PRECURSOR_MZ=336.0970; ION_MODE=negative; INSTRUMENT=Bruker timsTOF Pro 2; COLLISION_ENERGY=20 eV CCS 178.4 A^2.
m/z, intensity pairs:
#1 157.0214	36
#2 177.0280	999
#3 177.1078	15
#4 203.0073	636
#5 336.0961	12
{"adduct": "[M-H]-", "neutral_mass": "337.1038", "candidate_formulas": "C16H14F3N3O2 (+1.4 ppm), C9H21ClFN3O7 (-2.8 ppm), C8H21F2N5O3S2 (-3.3 ppm); 72 CHNOPSFCl formulas within 10 ppm", "formula": "C16H14F3N3O2", "precursor_ion": "C16H13F3N3O2-", "smiles": "c1(C(F)(F)F)c[nH]c(=O)c(NC(=O)NC2CC2c2ccccc2)c1"}
